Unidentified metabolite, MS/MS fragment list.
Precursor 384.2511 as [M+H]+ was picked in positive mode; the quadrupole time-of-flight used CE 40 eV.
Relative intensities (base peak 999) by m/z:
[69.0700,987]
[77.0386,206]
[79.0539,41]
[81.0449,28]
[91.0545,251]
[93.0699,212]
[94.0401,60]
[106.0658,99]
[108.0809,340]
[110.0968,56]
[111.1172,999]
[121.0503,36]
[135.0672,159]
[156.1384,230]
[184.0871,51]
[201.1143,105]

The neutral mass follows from [M+H]+ as 384.2511 - 1.0073 = 383.2438 Da.
Accurate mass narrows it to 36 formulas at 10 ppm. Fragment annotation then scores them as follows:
C20H29N7O +1.2 ppm, 100%
C19H33N3O5 +4.7 ppm, 99%
C24H33NO3 -5.8 ppm, 97%
C20H34FN3OS +8.2 ppm, 98%
Since C20H29N7O explains more fragment intensity than any rival, it was chosen (+1.2 ppm, RDBE 10).
Fragment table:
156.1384 C9H18NO+, loss of C11H12N6
111.1172 C8H15+, loss of C12H15N7O
108.0809 C7H10N+, loss of C13H20N6O
91.0545 C7H7+, loss of C13H23N7O
69.0700 C5H9+, loss of C15H21N7O
Putative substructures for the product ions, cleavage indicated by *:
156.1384 *NC(=O)C1(C)CCCCCC1
111.1172 *C1(C)CCCCCC1
91.0545 *C1CC2(C1)CC(*)C2
Annotation: C1C(Nc2ccc3nnnn3n2)CC12CC(NC(=O)C1(C)CCCCCC1)C2, C20H29N7O
